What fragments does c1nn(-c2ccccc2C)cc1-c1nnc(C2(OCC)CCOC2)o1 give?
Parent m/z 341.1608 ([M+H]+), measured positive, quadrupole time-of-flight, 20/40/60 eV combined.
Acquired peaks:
above 30% of base peak: 225.0779; 341.1610; 183.0798; 182.0721; 295.1193. 5-30%: 155.0613; 115.0760; 87.0445; 227.0935; 185.0729; 267.1247; 313.1301.
CCS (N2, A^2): 188.4
